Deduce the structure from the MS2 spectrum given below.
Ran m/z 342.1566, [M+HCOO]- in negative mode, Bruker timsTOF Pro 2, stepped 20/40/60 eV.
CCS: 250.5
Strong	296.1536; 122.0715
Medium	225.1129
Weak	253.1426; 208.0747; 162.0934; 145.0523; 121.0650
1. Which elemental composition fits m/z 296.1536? C16H18N5O-
2. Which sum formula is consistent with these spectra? C16H19N5O
3. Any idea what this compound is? 2-{3-cyclopropyl-5H,6H,7H,8H-[1,2,4]triazolo[4,3-a]pyrazin-7-yl}-2-phenylacetamide
4. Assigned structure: NC(=O)C(c1ccccc1)N1CCn2c(nnc2C2CC2)C1
